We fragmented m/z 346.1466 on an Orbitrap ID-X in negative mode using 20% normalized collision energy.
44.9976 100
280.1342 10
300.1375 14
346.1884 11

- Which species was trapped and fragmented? [M+HCOO]-
- Monoisotopic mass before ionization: 301.1478
- Deduce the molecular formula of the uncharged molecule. C18H20FNO2
- Can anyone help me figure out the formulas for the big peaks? 280.1342 C18H18NO2-
- Which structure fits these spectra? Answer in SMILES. C(Cc1ccccc1F)C(=O)Nc1cc(C)c(OC)c(C)c1
